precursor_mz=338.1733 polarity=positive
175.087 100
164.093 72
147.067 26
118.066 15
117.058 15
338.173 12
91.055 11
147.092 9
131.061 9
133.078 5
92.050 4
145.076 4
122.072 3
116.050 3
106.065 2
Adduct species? [M+H]+
Which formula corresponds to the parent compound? C17H19N7O
Fragment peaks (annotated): 175.087 C10H11N2O+, 164.093 C7H10N5+, 147.067 C7H7N4+, 118.066 C8H8N+, 117.058 C8H7N+
Structure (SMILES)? Cc1nc(NC2CC(=O)N(C)C2c2cccnc2)c2cnn(C)c2n1
Instrument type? Bruker timsTOF Pro 2
Energy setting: stepped 20/40/60 eV
CCS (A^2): 274.1
